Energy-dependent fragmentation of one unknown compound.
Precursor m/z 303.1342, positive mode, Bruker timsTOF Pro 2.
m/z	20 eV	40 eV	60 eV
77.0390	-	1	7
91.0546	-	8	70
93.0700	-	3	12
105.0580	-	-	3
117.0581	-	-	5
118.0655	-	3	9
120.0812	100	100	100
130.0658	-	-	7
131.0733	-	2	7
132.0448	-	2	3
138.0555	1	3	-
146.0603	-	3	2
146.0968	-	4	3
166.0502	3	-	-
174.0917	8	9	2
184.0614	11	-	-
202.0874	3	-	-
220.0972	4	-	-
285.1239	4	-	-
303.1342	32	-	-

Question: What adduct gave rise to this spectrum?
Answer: [M+H]+
Question: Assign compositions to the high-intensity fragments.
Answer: 184.0614 C8H10NO4+, 120.0812 C8H10N+, 93.0700 C7H9+, 91.0546 C7H7+
Question: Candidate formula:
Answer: C16H18N2O4
Question: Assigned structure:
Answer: Cc1ccc(N2CC(C(=O)NC3(C(=O)O)CC3)CC2=O)cc1
